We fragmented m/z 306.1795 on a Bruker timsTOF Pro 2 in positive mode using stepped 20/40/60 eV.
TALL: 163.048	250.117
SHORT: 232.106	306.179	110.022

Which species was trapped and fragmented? [M+H]+
Q: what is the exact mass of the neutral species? 305.1715
Write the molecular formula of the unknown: C14H22F3N3O
Contained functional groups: secondary amine; pyrazole; trifluoromethyl
Write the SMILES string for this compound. Cn1cc(CNC2CC(C)(C)OC2(C)C)c(C(F)(F)F)n1
